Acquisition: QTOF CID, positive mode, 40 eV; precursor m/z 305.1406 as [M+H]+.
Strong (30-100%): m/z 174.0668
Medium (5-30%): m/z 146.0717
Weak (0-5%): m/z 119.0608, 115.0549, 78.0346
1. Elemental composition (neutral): C18H16N4O
2. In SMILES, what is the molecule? C#Cc1cccc(CNC(=O)c2cnn3c(C)cc(C)nc23)c1
